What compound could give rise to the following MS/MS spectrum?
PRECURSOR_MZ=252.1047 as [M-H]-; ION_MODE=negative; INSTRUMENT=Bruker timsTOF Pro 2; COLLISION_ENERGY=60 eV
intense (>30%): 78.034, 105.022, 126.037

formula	C13H16FNO3
groups	amide; phenol; benzene ring; aryl fluoride
smiles	N(C(=O)CC1CCOCC1)c1c(O)cccc1F
